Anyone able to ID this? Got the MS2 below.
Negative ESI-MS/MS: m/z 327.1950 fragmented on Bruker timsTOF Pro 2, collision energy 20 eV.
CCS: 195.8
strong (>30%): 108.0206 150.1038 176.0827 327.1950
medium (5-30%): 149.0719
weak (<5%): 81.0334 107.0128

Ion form [M-H]-; neutral M computed as 327.1950 + 1.0073 = 328.2023.
Taking C17H24N6O from the 23 candidates at 10 ppm (+3.4 ppm error, RDBE 9).
How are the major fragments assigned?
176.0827 C9H10N3O-, loss of C8H13N3
150.1038 C8H12N3-, loss of C9H11N3O
149.0719 C8H9N2O-, loss of C9H14N4
108.0206 C4H2N3O-, loss of C13H21N3
107.0128 C4HN3O-, loss of C13H22N3
Result: 1-(1-cyclopentyl-1H-pyrazol-4-yl)-3-[1-(1-cyclopropylethyl)-1H-pyrazol-4-yl]urea | C17H24N6O | n1cc(NC(=O)Nc2cnn(C3CCCC3)c2)cn1C(C)C1CC1
